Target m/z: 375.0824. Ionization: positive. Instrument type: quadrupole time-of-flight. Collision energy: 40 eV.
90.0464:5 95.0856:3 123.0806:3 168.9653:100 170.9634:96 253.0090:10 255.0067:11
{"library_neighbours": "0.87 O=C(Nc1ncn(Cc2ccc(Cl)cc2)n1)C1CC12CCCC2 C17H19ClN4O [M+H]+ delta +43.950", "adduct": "[M+H]+", "neutral_mass": "374.0742", "formula": "C17H19BrN4O", "fragments": "253.0090 C9H10BrN4+; 168.9653 C7H6Br+; 123.0806 C8H11O+; 90.0464 C7H6+", "rdbe": "10", "groups": "amide; benzene ring; aryl bromide", "smiles": "O=C(Nc1ncn(Cc2cccc(Br)c2)n1)C1CC12CCCC2"}
